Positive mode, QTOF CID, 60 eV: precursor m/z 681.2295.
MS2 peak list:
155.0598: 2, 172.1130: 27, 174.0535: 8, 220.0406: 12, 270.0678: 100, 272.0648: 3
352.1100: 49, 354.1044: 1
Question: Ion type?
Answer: [2M+Na]+
Question: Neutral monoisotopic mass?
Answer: 329.1198
Question: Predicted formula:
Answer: C17H19N3O2S
Question: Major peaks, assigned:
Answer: 270.0678 C12H13N3NaOS+
Question: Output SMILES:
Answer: Cc1ccc(-c2noc(C3CSCN3C(=O)C3CCC3)n2)cc1
Question: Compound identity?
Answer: 5-(3-cyclobutanecarbonyl-1,3-thiazolidin-4-yl)-3-(4-methylphenyl)-1,2,4-oxadiazole
